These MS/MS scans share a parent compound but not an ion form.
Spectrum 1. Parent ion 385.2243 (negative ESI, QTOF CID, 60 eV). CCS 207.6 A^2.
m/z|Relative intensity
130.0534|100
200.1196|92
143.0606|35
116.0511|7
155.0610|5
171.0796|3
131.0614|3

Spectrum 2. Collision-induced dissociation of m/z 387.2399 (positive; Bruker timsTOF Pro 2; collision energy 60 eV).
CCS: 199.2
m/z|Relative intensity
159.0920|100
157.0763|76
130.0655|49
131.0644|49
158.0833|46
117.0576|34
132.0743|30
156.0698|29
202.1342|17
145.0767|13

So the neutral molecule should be 386.2316 from 385.2243 as [M-H]-, 386.2326 from 387.2399 as [M+H]+.
- Deduce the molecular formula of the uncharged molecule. C21H30N4O3
- Which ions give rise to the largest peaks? from the [M+H]+ precursor, 159.0920 C10H11N2+; 158.0833 C7H12NO3+; 157.0763 C10H9N2+; 130.0655 C9H8N+; 117.0576 C8H7N+
- Compound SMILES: O=C(NC(COC)C1CCOCC1)N1CCN(c2cccc3[nH]ccc23)CC1
